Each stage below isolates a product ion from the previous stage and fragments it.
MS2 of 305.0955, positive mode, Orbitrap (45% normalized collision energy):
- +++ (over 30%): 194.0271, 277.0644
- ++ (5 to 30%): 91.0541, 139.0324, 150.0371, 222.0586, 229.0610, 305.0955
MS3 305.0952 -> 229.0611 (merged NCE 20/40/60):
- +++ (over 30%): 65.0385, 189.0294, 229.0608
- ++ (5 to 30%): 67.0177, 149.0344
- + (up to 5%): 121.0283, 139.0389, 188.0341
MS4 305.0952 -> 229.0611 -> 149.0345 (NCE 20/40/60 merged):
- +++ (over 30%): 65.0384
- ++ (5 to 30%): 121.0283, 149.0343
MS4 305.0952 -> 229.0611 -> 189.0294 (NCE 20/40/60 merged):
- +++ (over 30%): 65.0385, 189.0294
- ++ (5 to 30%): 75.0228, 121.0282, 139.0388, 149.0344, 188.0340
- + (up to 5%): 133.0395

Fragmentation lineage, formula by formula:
C15H17N2O3S+ -(C3H8S)-> C12H9N2O3+ -(C3H4)-> C9H5N2O3+
Q: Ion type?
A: [M+H]+
Q: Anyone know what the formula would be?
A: C15H16N2O3S
Q: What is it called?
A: ethyl 4-(6-methyl-2-methylsulfanylpyrimidin-4-yl)oxybenzoate
Q: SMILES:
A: CCOC(=O)c1ccc(Oc2cc(C)nc(SC)n2)cc1
